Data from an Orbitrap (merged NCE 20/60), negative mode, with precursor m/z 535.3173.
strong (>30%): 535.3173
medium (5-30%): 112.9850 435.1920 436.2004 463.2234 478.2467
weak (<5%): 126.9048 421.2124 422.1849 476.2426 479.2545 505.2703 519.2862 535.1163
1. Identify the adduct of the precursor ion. [M-H]-
2. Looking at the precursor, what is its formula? C33H39N6O-
3. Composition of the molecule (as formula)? C33H40N6O
4. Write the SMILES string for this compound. c1(-c2nc3ccc(-c4nc5ccc(N6CCN(C)CC6)cc5[nH]4)cc3[nH]2)cc(C(C)(C)C)c(O)c(C(C)(C)C)c1
